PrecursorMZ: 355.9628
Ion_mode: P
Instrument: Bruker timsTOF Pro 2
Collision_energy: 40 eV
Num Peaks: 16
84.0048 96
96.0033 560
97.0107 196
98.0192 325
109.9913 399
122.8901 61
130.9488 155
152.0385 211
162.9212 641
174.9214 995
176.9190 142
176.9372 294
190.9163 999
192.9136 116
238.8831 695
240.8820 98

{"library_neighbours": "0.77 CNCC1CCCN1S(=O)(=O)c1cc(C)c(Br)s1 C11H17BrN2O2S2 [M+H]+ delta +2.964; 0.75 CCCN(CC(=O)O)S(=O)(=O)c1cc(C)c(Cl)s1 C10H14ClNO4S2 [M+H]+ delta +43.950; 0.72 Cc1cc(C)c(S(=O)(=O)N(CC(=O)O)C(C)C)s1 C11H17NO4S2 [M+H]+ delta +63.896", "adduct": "[M+H]+", "neutral_mass": "354.9548", "formula": "C10H14BrNO4S2", "precursor_ion": "C10H15BrNO4S2+", "smiles": "CCCN(CC(=O)O)S(=O)(=O)c1sc(C)cc1Br"}
